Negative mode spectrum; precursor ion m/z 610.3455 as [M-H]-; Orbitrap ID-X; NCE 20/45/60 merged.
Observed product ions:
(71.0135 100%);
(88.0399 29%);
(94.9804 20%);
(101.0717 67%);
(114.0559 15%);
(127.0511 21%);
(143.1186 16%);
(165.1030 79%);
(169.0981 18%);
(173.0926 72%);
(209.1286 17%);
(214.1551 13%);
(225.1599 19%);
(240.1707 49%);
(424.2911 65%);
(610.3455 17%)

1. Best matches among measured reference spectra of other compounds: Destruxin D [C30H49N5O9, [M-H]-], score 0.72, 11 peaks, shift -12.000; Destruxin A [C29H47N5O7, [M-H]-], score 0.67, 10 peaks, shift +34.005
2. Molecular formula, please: C29H49N5O9
3. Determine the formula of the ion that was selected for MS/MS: C29H48N5O9-
4. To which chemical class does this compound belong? Peptidomimetics / Depsipeptides
5. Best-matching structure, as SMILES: CCC(C)C1NC(=O)C2CCCN2C(=O)C(CC(O)CO)OC(=O)CCNC(=O)C(C)N(C)C(=O)C(C(C)C)N(C)C1=O
6. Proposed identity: Destruxin Ed1
7. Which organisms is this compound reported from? Metarhizium anisopliae
